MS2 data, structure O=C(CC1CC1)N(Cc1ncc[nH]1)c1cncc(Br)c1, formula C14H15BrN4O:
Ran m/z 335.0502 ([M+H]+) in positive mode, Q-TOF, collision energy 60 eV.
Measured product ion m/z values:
m/z 81.0457|73 <C4H5N2+> / 93.0455|6 / 94.0534|51 / 106.0537|10 / 119.0247|4 <C6H3N2O+> / 120.0331|4 <C6H4N2O+> / 155.9448|9 <C5H3BrN+> / 157.9615|3 <C5H5BrN+> / 172.9716|100 <C5H6BrN2+> / 184.9713|42 <C6H6BrN2+> / 198.9508|11 <C6H4BrN2O+>
CCS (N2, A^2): 173.6
